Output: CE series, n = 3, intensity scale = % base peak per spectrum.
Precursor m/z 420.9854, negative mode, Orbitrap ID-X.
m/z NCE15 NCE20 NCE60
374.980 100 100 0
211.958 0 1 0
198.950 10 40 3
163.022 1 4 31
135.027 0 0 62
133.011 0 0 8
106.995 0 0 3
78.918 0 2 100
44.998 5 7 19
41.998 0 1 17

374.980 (C16H12BrN2O2S-) is most intense at low collision energy but is overtaken by 78.918 (Br-) at high collision energy.
{"adduct": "[M+HCOO]-", "formula": "C16H13BrN2O2S", "smiles": "O=C(NCC(c1ccsc1)c1ccco1)c1cncc(Br)c1"}
